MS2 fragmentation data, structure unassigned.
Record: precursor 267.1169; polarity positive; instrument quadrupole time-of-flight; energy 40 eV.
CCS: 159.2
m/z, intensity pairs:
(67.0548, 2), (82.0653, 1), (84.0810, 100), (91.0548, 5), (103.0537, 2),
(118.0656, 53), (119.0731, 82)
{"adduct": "[M+H]+", "formula": "C13H18N2O2S", "smiles": "O=S(=O)(C1CCCNC1)N1CCc2ccccc21"}
